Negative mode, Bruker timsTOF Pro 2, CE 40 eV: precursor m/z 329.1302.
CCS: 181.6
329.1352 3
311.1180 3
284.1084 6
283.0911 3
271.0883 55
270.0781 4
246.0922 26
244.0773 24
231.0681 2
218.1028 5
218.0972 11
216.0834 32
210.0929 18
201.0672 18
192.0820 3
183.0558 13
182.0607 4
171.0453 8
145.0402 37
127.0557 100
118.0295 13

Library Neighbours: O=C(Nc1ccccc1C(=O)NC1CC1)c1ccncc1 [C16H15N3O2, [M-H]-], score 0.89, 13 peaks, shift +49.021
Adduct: [M-H]-
Candidate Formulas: C21H18N2O2 (+2.0 ppm), C14H28Cl2O4 (+3.1 ppm), C15H26ClF3S (-6.4 ppm), C8H20F2N8O2S (-7.0 ppm); 59 CHNOPSFCl formulas within 10 ppm
Formula: C21H18N2O2
Precursor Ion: C21H17N2O2-
Name: N-[2-(cyclopropylcarbamoyl)phenyl]naphthalene-2-carboxamide
Smiles: O=C(Nc1ccccc1C(=O)NC1CC1)c1ccc2ccccc2c1
